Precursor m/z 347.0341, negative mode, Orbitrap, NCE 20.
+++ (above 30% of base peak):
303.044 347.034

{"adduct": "[M-H]-", "candidate_formulas": "C18H9ClN4O2 (-0.1 ppm), C15H12N2O6S (-0.7 ppm), C21H10F2OS (-1.9 ppm), C12H10F2N2O8 (+2.5 ppm), C11H6ClFN10O (+4.4 ppm); 68 CHNOPSFCl formulas within 5 ppm", "formula": "C15H12N2O6S", "fragments": "303.044 C14H11N2O4S-", "groups": "carboxylic acid; aniline nitrogen; sulfonamide; benzene ring", "smiles": "Cn1c(=O)oc2cc(S(=O)(=O)Nc3ccccc3C(=O)O)ccc21"}
